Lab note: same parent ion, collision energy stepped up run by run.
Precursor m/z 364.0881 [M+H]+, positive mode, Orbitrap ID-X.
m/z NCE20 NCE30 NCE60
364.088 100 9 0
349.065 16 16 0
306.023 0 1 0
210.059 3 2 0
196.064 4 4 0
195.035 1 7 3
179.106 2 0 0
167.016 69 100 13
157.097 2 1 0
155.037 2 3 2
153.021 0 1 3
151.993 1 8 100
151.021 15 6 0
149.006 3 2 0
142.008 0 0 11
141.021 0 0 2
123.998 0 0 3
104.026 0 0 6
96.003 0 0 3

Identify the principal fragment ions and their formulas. 349.065 C16H16ClN3O2S+, 167.016 C8H7O2S+, 151.021 C8H7OS+
Molecular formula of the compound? C17H18ClN3O2S
Structure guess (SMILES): C[S+]([O-])c1cccc(C(=O)N2CCN(c3ccc(Cl)cn3)CC2)c1
